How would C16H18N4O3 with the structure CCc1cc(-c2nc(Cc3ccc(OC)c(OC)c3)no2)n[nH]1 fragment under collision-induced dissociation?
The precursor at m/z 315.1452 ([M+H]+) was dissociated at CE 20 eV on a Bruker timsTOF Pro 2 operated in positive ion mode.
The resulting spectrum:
strong (>30%): 315.1458 193.0976 123.0556
medium (5-30%): 284.1273 194.0814 151.0757
weak (<5%): 297.1342 192.0897 176.0705 122.0713
Collision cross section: 178.2
